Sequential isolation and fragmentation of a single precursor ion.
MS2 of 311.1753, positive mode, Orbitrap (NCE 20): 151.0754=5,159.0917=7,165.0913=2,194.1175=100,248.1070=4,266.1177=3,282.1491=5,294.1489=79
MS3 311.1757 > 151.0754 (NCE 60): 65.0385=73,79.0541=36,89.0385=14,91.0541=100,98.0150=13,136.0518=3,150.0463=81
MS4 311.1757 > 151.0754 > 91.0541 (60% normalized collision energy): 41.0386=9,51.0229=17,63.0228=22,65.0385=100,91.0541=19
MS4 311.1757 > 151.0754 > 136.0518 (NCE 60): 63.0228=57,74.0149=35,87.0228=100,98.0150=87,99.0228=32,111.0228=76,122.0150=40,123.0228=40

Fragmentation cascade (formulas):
C19H23N2O2+ -(C10H12N2)-> C9H11O2+ -(C2H4O2)-> C7H7+
C19H23N2O2+ -(C10H12N2)-> C9H11O2+ -(CH3)-> C8H8O2+
Adduct: [M+H]+
Formula: C19H22N2O2
Smiles: CCOc1ccc(C(CN)c2c[nH]c3ccccc23)cc1OC
